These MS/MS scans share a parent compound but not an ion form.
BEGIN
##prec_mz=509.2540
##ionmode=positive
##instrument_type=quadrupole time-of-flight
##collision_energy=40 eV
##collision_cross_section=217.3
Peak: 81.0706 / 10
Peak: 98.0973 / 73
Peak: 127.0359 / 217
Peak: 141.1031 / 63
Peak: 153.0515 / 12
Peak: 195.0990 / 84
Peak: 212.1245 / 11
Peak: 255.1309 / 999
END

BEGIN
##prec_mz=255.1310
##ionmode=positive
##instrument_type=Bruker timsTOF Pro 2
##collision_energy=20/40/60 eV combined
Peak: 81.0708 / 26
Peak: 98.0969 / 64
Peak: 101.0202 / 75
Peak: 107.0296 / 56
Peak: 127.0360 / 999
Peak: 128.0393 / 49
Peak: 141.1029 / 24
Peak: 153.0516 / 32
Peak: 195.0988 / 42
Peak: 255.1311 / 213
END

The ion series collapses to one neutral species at 254.1234 from 509.2540 as [2M+H]+, 254.1237 from 255.1310 as [M+H]+.
State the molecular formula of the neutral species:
C13H16F2N2O
Peak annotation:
from the [2M+H]+ precursor, 255.1309 C13H17F2N2O+; 141.1031 C7H13N2O+; 127.0359 C7H5F2+; 98.0973 C6H12N+
Structure, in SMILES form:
C(N)(=O)NCC1(c2ccc(F)cc2F)CCCC1
